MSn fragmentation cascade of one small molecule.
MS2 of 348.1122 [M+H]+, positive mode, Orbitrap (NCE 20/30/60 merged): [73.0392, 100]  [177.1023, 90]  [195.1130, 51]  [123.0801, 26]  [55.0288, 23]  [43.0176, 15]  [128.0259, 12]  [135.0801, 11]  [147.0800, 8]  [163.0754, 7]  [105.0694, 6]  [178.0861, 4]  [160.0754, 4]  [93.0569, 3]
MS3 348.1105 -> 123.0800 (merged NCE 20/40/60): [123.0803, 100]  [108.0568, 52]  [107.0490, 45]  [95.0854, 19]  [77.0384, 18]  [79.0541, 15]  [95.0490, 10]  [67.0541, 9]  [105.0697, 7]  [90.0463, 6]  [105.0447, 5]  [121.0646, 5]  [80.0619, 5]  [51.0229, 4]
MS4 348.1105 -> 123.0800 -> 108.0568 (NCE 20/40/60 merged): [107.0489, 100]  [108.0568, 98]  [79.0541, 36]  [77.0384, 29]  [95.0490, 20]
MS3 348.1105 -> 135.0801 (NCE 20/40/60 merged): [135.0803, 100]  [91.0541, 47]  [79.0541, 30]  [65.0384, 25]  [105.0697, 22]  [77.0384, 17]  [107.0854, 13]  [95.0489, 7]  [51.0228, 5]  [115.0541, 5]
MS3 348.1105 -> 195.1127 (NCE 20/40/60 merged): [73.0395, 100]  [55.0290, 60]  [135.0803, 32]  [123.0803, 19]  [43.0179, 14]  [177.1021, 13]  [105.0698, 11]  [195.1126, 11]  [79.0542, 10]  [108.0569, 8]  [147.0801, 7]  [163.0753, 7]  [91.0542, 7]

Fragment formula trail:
C17H19ClN3O3+ -(C9H8ClN3O2)-> C8H11O+ -(CH3)-> C7H8O+
C17H19ClN3O3+ -(C8H8ClN3O2)-> C9H11O+
C17H19ClN3O3+ -(C7H4ClNO)-> C10H15N2O2+
Formula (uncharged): C17H18ClN3O3
Q: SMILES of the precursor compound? Clc1cccc(NC(=O)NNC(=O)COc2cccc(C)c2C)c1
